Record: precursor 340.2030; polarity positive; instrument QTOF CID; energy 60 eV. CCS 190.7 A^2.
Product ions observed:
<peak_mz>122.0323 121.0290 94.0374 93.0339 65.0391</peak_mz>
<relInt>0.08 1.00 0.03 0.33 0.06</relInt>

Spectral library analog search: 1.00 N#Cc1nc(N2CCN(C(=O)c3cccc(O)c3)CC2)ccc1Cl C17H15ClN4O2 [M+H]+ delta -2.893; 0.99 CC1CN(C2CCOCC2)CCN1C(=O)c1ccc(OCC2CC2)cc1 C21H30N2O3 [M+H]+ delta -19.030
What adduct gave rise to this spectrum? [M+H]+
Formula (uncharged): C20H25N3O2
Which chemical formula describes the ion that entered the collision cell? C20H26N3O2+
Can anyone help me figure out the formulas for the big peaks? 121.0290 C7H5O2+, 93.0339 C6H5O+, 65.0391 C5H5+
Which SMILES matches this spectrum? Cc1cc(C2CCCN(C(=O)c3ccc(OCC4CC4)cc3)C2)n[nH]1
